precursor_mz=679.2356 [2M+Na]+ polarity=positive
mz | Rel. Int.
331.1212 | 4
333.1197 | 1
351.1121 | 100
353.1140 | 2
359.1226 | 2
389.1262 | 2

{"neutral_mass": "328.1223", "formula": "C18H17FN2O3", "rdbe": "11", "instrument": "Bruker timsTOF Pro 2", "collision_energy": "20 eV", "ccs": "254.1"}
